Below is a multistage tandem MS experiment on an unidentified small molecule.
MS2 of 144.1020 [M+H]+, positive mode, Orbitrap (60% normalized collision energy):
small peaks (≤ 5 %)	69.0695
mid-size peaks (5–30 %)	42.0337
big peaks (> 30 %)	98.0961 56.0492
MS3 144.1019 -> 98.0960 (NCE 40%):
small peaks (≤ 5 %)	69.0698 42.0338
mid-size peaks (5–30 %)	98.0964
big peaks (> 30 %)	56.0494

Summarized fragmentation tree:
C7H14NO2+ -(CH2O2)-> C6H12N+
1. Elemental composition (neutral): C7H13NO2
2. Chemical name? 4-methylpiperidine-2-carboxylic acid
3. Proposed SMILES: CC1CCNC(C(=O)O)C1
